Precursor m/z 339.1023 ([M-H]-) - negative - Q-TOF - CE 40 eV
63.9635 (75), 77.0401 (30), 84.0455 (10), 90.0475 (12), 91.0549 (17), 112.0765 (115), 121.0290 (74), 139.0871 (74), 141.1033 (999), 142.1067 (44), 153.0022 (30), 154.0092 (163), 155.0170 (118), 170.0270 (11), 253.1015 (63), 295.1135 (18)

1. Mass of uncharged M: 340.1093
2. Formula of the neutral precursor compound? C15H20N2O5S
3. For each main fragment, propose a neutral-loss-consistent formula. 155.0170 C7H7O2S-, 154.0092 C7H6O2S-, 141.1033 C7H13N2O-, 112.0765 C6H10NO-, 63.9635 O2S-
4. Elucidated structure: O=C(O)CC(=O)NC1CCN(S(=O)(=O)Cc2ccccc2)CC1
5. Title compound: 2-[(1-phenylmethanesulfonylpiperidin-4-yl)carbamoyl]acetic acid
